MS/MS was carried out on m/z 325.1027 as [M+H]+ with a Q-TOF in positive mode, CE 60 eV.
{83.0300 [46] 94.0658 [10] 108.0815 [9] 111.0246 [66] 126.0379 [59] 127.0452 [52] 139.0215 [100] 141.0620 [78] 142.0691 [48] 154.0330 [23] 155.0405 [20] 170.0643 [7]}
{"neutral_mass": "324.0944", "candidate_formulas": "C10H20F4N2OS2 (+0.3 ppm), C15H17FN2O3S (+3.2 ppm), C12H16ClF3N4O (-3.2 ppm), C12H18F6OS (-8.7 ppm); 76 CHNOPSFCl formulas within 10 ppm", "formula": "C15H17FN2O3S", "smiles": "Oc1ccc(C(=O)NC(CO)c2csc(C(C)C)n2)cc1F"}
